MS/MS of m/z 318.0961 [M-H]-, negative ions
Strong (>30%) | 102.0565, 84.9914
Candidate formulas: C14H16F3NO4 (+0.7 ppm), C7H16F3N7O2S (-1.4 ppm), C9H19F2N3O5S (+6.4 ppm), C7H19F2N7OS2 (-8.4 ppm); 57 CHNOPSFCl formulas within 10 ppm
Formula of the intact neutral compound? C14H16F3NO4
Top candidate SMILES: CC(C)(NC(=O)CCc1ccccc1OC(F)(F)F)C(=O)O
Instrument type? Bruker timsTOF Pro 2
Collision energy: 60 eV
Collision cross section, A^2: 173.9
